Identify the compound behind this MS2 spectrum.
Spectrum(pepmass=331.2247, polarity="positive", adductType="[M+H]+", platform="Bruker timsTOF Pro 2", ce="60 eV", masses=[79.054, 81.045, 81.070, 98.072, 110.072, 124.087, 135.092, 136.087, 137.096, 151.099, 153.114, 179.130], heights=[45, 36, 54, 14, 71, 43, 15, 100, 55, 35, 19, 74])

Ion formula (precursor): C17H27N6O+
Major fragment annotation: 179.130 C9H15N4+; 136.087 C7H10N3+; 110.072 C5H8N3+
Which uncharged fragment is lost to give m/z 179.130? C8H12N2O
Proposed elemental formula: C17H26N6O
Compute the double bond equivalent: 8
Structural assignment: CCc1nnc2n1CCN(C1CN(C(=O)NC3C=CCCC3)C1)C2
What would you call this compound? N-(cyclohex-2-en-1-yl)-3-{3-ethyl-5H,6H,7H,8H-[1,2,4]triazolo[4,3-a]pyrazin-7-yl}azetidine-1-carboxamide
